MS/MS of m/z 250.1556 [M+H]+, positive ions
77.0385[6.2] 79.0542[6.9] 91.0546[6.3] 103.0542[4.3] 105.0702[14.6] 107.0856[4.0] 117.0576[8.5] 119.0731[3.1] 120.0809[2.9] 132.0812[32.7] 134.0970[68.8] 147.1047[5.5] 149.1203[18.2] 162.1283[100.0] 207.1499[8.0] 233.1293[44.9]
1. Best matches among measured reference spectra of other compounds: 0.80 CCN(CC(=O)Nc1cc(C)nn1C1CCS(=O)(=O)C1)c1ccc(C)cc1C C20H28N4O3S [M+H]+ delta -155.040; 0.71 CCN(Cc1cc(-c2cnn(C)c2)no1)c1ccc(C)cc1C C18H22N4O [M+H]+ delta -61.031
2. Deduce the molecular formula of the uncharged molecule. C13H19N3O2
3. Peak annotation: 233.1293 C13H17N2O2+, 207.1499 C12H19N2O+, 162.1283 C11H16N+, 149.1203 C10H15N+, 134.0970 C9H12N+, 132.0812 C9H10N+, 117.0576 C8H7N+, 105.0702 C8H9+
4. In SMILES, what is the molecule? CCN(CC(=O)NC(N)=O)c1ccc(C)cc1C
5. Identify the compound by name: {2-[(2,4-dimethylphenyl)(ethyl)amino]acetyl}urea
6. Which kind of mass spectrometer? Bruker timsTOF Pro 2
7. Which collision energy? 20/40/60 eV combined
8. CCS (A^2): 158.0
